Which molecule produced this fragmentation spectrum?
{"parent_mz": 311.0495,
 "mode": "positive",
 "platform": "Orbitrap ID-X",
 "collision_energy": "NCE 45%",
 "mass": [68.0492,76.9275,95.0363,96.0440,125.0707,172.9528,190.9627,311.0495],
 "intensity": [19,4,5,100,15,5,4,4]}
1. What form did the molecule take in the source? [M+H]+
2. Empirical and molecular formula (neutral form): C12H15BrN4O
3. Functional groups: tertiary amine; pyrazole; aryl bromide
4. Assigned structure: Cc1cc(CN2CC(Cn3cc(Br)cn3)C2)on1
5. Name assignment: 5-({3-[(4-bromo-1H-pyrazol-1-yl)methyl]azetidin-1-yl}methyl)-3-methyl-1,2-oxazole
